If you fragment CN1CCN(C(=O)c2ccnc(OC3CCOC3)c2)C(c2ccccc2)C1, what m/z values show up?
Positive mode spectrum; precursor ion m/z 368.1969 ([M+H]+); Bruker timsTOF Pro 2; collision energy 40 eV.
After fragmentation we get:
Small (below 5%) at m/z 94.0291 [C5H4NO+],119.0733 [C8H9N+],179.0821 [C9H11N2O2+],205.0973 [C11H13N2O2+].
Medium (5-30%) at m/z 122.0240 [C6H4NO2+],134.0967 [C9H12N+],235.1079 [C12H15N2O3+].
Large (above 30% of base peak) at m/z 165.0661 [C8H9N2O2+].
